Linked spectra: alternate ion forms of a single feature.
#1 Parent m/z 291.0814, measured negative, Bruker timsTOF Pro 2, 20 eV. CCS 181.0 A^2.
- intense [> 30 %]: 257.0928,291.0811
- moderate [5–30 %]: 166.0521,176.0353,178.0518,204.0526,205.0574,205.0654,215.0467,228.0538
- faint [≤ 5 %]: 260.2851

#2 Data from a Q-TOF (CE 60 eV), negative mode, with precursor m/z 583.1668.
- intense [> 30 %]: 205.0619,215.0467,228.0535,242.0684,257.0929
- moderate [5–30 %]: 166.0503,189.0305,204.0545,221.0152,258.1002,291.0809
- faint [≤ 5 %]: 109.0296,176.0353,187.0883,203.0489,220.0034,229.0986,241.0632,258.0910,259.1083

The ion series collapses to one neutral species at 292.0887 from 291.0814 as [M-H]-, 292.0870 from 583.1668 as [2M-H]-.
Formula: C14H16N2O3S
Fragments: from the [M-H]- precursor, 178.0518 C9H8NO3-; 166.0521 C8H8NO3-
Smiles: Oc1cc(O)cc(C(=O)N(C)Cc2ncc(CC)s2)c1
